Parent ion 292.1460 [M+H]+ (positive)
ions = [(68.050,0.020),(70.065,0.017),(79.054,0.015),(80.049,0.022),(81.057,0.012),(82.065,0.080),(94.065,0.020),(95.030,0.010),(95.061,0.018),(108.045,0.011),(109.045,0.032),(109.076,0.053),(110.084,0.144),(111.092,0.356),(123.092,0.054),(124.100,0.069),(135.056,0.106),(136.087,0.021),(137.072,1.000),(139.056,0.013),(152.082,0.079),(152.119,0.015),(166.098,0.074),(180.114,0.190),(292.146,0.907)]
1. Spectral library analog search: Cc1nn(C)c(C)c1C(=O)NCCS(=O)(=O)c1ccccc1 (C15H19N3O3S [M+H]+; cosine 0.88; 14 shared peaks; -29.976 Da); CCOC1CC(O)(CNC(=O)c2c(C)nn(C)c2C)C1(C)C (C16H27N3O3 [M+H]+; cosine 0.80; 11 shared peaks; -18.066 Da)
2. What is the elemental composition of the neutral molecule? C15H18FN3O2
3. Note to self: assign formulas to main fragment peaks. 135.056 C7H7N2O+; 111.092 C6H11N2+; 110.084 C6H10N2+; 109.076 C6H9N2+; 109.045 C7H6F+
4. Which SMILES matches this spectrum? N(CCOc1cccc(F)c1)C(=O)c1c(C)nn(C)c1C
5. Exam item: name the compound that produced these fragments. N-[2-(3-fluorophenoxy)ethyl]-1,3,5-trimethyl-1H-pyrazole-4-carboxamide
6. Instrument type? Bruker timsTOF Pro 2
7. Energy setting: stepped 20/40/60 eV
8. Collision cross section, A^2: 169.8
